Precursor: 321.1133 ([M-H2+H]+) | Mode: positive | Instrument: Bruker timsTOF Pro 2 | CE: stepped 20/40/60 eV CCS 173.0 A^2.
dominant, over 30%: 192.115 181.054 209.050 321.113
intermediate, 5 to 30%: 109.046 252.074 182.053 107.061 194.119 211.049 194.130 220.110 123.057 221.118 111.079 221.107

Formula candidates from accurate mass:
C13H18N6O2S (+1.5 ppm), C9H20F2N2O8 (+9.0 ppm), C17H20ClFN2O (-9.8 ppm); 56 CHNOPSFCl formulas within 10 ppm
Identify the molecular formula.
C13H18N6O2S
Write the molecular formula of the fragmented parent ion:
C13H17N6O2S+
In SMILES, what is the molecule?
CC(C)c1nc(C2CCCN2CC(=O)Nc2nncs2)no1
